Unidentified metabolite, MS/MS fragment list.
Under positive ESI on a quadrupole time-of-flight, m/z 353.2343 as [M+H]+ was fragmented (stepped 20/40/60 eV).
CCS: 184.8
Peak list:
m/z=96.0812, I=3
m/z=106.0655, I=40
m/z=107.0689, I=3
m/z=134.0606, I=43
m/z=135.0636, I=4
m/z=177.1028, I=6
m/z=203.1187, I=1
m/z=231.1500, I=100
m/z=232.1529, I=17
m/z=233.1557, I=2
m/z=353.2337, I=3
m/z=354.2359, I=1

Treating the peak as [M+H]+ leaves a neutral of 353.2343 - 1.0073 = 352.2270 Da.
Exam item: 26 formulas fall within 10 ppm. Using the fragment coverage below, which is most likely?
C13H30ClFN8 +1.2 ppm, 47%
C18H29FN4O2 -1.2 ppm, 89%
C21H28N4O +2.0 ppm, 87%
C19H33N2O2P -2.7 ppm, 87%
C18H32N4OS -7.5 ppm, 87%
Candidate C21H28N4O preferred (+2.0 ppm, RDBE 10); candidates such as C18H29FN4O2 achieve the same coverage only with more heteroatom kinds.
The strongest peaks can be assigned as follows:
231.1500 C14H19N2O+, loss of C7H10N2
177.1028 C10H13N2O+, loss of C11H16N2
134.0606 C8H8NO+, loss of C13H21N3
106.0655 C7H8N+, loss of C14H21N3O
96.0812 C6H10N+, loss of C15H19N3O
Annotated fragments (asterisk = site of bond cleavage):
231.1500 *C1CCCN(Cc2ccc(C(N)=O)cc2)CC1
134.0606 *Cc1ccc(C(N)=O)cc1
96.0812 *C1CCCN(*)CC1
Formula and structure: C21H28N4O; CN(Cc1ccccn1)C1CCCN(Cc2ccc(C(N)=O)cc2)CC1
